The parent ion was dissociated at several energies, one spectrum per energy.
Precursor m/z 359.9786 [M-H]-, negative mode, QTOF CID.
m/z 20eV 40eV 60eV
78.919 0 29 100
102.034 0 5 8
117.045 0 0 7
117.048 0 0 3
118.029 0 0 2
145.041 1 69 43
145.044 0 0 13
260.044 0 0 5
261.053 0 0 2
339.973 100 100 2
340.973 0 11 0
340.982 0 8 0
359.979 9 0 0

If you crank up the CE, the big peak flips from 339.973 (C15H7BrN3O2-) to 78.919 (Br-).
FRAGMENTS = 339.973 C15H7BrN3O2-, 145.041 C8H5N2O-, 78.919 Br-
FORMULA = C15H9BrFN3O2
SMILES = O=C(Nc1ccc(Br)cc1F)c1n[nH]c(=O)c2ccccc12
